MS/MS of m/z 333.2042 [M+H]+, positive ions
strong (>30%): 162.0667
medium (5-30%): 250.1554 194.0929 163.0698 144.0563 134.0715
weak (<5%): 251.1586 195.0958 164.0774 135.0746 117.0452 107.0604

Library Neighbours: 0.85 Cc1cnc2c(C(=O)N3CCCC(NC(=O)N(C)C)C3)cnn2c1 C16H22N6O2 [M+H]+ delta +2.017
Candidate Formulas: C8H26ClFN10O (+1.7 ppm), C16H24N6O2 (+2.6 ppm), C15H29ClN4O2 (-3.0 ppm), C10H26F2N6O4 (-4.3 ppm); 28 CHNOPSFCl formulas within 10 ppm
Formula: C16H24N6O2
Fragments: 250.1554 C13H20N3O2+; 194.0929 C9H12N3O2+; 162.0667 C8H8N3O+; 144.0563 C8H6N3+; 134.0715 C7H8N3+
Smiles: COC1CC(c2nncn2C)N(c2cncc(OCC(C)C)n2)C1
Name: 2-[(2S,4R)-4-methoxy-2-(4-methyl-4H-1,2,4-triazol-3-yl)pyrrolidin-1-yl]-6-(2-methylpropoxy)pyrazine
Instrument: Bruker timsTOF Pro 2
Collision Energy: 40 eV
Ccs: 180.4
